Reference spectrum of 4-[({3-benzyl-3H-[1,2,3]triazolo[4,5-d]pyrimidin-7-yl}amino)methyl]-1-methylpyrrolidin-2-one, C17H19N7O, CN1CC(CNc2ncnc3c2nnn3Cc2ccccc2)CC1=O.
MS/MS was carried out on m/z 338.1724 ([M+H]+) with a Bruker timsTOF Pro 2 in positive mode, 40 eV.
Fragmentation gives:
91.055 100 C7H7+
106.066 12
112.076 3 C6H10NO+
148.075 4
166.098 3
178.098 2
192.102 2
199.099 4
211.098 7
218.105 2
239.127 2
Ion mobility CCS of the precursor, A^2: 173.0
